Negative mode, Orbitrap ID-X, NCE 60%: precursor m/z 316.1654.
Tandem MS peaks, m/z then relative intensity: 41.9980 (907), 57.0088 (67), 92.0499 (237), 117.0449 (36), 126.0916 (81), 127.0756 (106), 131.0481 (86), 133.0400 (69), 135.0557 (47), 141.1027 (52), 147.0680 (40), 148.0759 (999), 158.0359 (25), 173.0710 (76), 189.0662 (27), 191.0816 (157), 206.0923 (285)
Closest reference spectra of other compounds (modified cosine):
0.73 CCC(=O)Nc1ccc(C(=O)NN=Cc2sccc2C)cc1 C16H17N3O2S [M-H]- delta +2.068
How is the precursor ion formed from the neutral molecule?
[M-H]-
What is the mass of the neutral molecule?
317.1739
Which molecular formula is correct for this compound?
C17H23N3O3
Determine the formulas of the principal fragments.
206.0923 C10H12N3O2-, 191.0816 C10H11N2O2-, 148.0759 C9H10NO-, 92.0499 C6H6N-, 41.9980 CNO-
RDB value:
8
Structural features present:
amide, benzene ring
What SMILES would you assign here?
CCC(=O)Nc1ccc(C(=O)NNC(=O)C2CCCCC2)cc1
Annotated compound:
N-(4-{[2-(cyclohexylcarbonyl)hydrazino]carbonyl}phenyl)propanamide
